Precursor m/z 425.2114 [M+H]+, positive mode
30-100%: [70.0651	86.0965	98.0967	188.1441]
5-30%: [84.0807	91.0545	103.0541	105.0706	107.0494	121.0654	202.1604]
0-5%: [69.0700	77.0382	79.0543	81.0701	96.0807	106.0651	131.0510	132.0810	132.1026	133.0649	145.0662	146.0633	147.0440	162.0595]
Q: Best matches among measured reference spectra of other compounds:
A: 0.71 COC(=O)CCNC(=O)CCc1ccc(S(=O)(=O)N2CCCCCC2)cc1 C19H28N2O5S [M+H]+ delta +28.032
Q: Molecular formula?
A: C21H32N2O5S
Q: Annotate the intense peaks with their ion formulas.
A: 202.1604 C14H20N+; 188.1441 C13H18N+; 98.0967 C6H12N+; 86.0965 C5H12N+; 70.0651 C4H8N+
Q: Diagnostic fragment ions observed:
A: 91.0545 = benzyl/tropylium; 86.0965 = leucine/isoleucine immonium; 77.0382 = phenyl
Q: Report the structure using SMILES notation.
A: CC(C)CC(NC(=O)CCc1ccc(S(=O)(=O)N2CCCCCC2)cc1)C(=O)O
Q: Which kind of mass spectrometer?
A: Bruker timsTOF Pro 2
Q: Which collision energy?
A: 60 eV
Q: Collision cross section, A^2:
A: 194.5
